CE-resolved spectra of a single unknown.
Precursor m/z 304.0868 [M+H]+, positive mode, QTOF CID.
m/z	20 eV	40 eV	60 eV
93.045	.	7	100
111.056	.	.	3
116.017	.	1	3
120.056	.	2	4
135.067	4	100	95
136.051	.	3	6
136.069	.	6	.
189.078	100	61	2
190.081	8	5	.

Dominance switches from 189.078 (C9H9N4O+) to 93.045 (C5H5N2+) across the collision energy range.
Fragments	189.078 C9H9N4O+; 135.067 C6H7N4+; 93.045 C5H5N2+
Formula	C13H13N5O2S
Smiles	Cc1cnc(-c2noc(CCn3c(C)csc3=O)n2)nc1
